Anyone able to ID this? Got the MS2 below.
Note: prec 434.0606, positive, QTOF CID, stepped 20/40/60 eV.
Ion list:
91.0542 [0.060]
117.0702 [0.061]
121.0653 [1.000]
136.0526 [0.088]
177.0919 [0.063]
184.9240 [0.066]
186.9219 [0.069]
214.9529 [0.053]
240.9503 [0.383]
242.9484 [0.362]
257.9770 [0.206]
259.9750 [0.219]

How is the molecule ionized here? [M+H]+. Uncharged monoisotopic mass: 433.0525. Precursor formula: C20H21BrNO5+. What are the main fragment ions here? 257.9770 C9H9BrNO3+, 240.9503 C9H6BrO3+, 184.9240 C6H2BrO2+, 136.0526 C8H8O2+, 121.0653 C8H9O+. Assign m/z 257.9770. C9H9BrNO3+. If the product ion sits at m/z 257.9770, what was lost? C11H12O2. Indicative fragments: 91.0542 = benzyl/tropylium. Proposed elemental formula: C20H20BrNO5. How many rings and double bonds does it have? 11. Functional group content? ester; amide; methoxy; benzene ring; aryl bromide. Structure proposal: COC(=O)C(C)C(NC(=O)c1cc(Br)c2c(c1)OCCO2)c1ccccc1.
